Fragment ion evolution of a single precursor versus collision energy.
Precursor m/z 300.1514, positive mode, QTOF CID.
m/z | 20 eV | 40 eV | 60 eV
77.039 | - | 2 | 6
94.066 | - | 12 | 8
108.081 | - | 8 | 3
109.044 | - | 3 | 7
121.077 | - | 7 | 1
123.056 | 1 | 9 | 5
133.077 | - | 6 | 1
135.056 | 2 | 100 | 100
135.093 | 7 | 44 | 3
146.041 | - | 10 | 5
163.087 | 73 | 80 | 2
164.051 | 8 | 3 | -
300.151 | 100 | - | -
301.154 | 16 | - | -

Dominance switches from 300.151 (C17H19FN3O+) to 135.056 (C7H7N2O+) across the collision energy range.
Q: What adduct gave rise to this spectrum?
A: [M+H]+
Q: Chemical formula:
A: C17H18FN3O
Q: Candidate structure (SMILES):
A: Cn1cc(C(=O)N2CCc3cc(F)ccc32)c(C2CCC2)n1
